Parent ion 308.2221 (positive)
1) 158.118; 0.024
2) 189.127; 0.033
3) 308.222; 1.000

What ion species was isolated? [M+H]+. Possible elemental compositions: C18H29NO3 (+0.3 ppm), C16H31F2NS (+1.0 ppm), C11H29N7OS (-2.0 ppm), C15H30FNO4 (-3.5 ppm), C12H30N5O2P (+3.6 ppm); 6 CHNOPSFCl formulas within 5 ppm. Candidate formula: C18H29NO3. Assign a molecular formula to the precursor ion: C18H30NO3+. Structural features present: alcohol, secondary amine, benzene ring. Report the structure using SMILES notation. Cc1ccc(C(C)C)c(OCC(O)CNCC2CCCO2)c1. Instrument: Orbitrap ID-X. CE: NCE 20.
